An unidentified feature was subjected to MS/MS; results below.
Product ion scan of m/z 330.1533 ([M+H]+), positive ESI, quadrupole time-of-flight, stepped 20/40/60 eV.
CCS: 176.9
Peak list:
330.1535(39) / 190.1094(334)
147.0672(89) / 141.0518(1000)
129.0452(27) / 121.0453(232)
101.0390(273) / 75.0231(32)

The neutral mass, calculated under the [M+H]+ assumption, is 330.1533 - 1.0073 = 329.1460 Da.
My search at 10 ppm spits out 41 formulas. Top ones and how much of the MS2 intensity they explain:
C14H18F3N5O -1.0 ppm, 100%
C17H17F2N5 +2.5 ppm, 100%
C10H20N9O2P -5.3 ppm, 88%
C14H21F2N5S -7.7 ppm, 100%
Tie-break: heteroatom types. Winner C17H17F2N5 (+2.5 ppm, RDBE 11); runner-up C14H18F3N5O needs more element kinds.
What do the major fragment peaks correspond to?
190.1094 C9H12N5+, loss of C8H6F2
147.0672 C7H7N4+, loss of C10H11F2N
141.0518 C8H7F2+, loss of C9H11N5
121.0453 C8H6F+, loss of C9H12FN5
101.0390 C8H5+, loss of C9H13F2N5
75.0231 C6H3+, loss of C11H15F2N5
Fragment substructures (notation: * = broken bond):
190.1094 *N1CCN(c2nccnc2C#N)CC1
141.0518 *C(C)c1ccc(F)cc1F
Confirmed: CC(c1ccc(F)cc1F)N1CCN(c2nccnc2C#N)CC1 (C17H17F2N5).
